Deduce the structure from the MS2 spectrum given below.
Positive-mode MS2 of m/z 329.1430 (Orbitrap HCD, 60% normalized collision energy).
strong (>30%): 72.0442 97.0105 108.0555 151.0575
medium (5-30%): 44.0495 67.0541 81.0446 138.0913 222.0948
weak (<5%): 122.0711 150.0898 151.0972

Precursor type [M+H]+; M(neutral) = 329.1430 - 1.0073 = 328.1357 Da.
Within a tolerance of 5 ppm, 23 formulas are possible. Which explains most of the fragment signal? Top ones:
C17H20N4OS -0.2 ppm, 100%
C14H21FN4O2S -3.7 ppm, 100%
C12H20F4N4S +3.8 ppm, 67%
Parsimony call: C17H20N4OS (-0.2 ppm, RDBE 10) beats C14H21FN4O2S, which covers the fragments equally but needs more heteroatom kinds.
Sub-formulas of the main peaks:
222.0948 C12H16NOS+, loss of C5H5N3
151.0575 C9H11S+, loss of C8H10N4O
108.0555 C5H6N3+, loss of C12H15NOS
97.0105 C5H5S+, loss of C12H16N4O
72.0442 C3H6NO+, loss of C14H15N3S
67.0541 C5H7+, loss of C12H14N4OS
44.0495 C2H6N+, loss of C15H15N3OS
Fragment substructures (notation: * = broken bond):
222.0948 *CCNC(=O)C1(c2cccs2)CCCC1
151.0575 *C1(c2cccs2)CCCC1
108.0555 *n1ccn2nccc12
72.0442 *CCNC(*)=O
Solution: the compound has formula C17H20N4OS and SMILES O=C(NCCn1ccn2nccc12)C1(c2cccs2)CCCC1.
Be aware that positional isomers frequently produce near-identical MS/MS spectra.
